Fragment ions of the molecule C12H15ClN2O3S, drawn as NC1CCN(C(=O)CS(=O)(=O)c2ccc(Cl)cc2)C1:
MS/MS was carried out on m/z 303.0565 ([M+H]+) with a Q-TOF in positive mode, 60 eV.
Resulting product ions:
# major (over 30%)
111.0004 [C6H4Cl+]
# moderate (5 to 30%)
70.0659 [C4H8N+], 68.0501 [C4H6N+], 75.0237 [C6H3+], 85.0769 [C4H9N2+], 139.0075, 74.0154 [C6H2+], 130.9727 [C5H4ClS+]
# minor (up to 5%)
82.0661 [C5H8N+], 87.0922 [C4H11N2+], 111.0693 [C6H9NO+]
CCS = 168.1
